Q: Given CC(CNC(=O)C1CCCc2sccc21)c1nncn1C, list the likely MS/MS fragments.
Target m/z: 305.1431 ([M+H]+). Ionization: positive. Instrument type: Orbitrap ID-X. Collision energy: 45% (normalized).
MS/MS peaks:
70.0651 (rel. 3)
95.0126 (rel. 46)
112.0868 (rel. 30)
121.0759 (rel. 22)
124.0867 (rel. 27)
137.0418 (rel. 100)
141.1134 (rel. 98)
164.0705 (rel. 75)
168.0936 (rel. 4)
